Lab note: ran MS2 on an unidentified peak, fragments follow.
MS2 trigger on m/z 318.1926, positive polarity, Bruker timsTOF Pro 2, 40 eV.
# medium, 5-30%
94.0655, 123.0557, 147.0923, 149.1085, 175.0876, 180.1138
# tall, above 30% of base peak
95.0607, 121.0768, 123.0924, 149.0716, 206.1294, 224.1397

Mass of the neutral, [M+H]+ basis: 318.1926 - 1.0073 = 317.1853 Da
Mass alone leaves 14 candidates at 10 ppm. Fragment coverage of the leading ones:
C16H23N5O2 +0.5 ppm, 86%
C13H24FN5O3 -3.1 ppm, 58%
C11H24ClN9 +3.2 ppm, 71%
C14H28N3O3P -4.7 ppm, 58%
C14H22F3N5 +8.2 ppm, 60%
Given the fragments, C16H23N5O2 is the most plausible formula (+0.5 ppm; RDBE 8).
Product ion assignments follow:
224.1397 C11H18N3O2+, loss of C5H6N2
206.1294 C11H16N3O+, loss of C5H8N2O
180.1138 C9H14N3O+, loss of C7H10N2O
175.0876 C10H11N2O+, loss of C6H13N3O
149.1085 C9H13N2+, loss of C7H11N3O2
149.0716 C8H9N2O+, loss of C8H15N3O
123.0924 C7H11N2+, loss of C9H13N3O2
121.0768 C7H9N2+, loss of C9H15N3O2
95.0607 C5H7N2+, loss of C11H17N3O2
For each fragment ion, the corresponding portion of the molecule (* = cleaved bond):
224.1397 *N(C)C(=O)c1c2c(nn1C)C(C)OC(C)C2
95.0607 *Cc1c[nH]nc1C
The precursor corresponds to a C16H23N5O2 species with structure c1(CN(C)C(=O)c2c3c(nn2C)C(C)OC(C)C3)c[nH]nc1C.
